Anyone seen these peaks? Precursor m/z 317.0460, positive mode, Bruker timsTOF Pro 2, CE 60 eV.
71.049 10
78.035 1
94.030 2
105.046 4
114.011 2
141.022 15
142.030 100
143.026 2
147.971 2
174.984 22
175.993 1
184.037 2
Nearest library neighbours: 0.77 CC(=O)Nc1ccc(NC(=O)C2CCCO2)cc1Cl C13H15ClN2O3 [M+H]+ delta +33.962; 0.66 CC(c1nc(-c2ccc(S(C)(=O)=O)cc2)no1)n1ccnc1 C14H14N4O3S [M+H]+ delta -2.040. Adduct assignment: [M+H]+. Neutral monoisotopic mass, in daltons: 316.0381. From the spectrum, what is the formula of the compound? C13H14Cl2N2O3. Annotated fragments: 174.984 C6H5Cl2N2+, 141.022 C6H6ClN2+, 71.049 C4H7O+. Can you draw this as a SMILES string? Clc1cc(NC(C)=O)cc(Cl)c1NC(=O)C1CCCO1. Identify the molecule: N-(2,6-dichloro-4-acetamidophenyl)oxolane-2-carboxamide.
